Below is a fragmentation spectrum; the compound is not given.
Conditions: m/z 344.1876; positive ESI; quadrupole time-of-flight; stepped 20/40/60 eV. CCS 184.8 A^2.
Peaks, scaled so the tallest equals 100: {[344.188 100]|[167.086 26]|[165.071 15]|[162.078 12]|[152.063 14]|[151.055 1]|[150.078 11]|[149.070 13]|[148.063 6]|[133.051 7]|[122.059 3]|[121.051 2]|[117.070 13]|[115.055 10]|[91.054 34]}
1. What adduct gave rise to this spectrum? [M+H]+
2. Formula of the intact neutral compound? C21H21N5
3. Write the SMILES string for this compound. Cn1ncc2c(NCCC(c3ccccc3)c3ccccc3)ncnc21
